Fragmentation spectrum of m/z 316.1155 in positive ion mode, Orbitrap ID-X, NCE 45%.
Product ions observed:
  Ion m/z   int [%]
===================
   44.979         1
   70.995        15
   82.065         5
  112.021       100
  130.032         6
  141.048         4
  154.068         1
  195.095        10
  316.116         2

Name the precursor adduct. [M+H]+. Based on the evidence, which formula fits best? C13H21N3O2S2. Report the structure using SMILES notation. Cc1nc(CN2CCC(NS(=O)(=O)C3CC3)CC2)cs1.
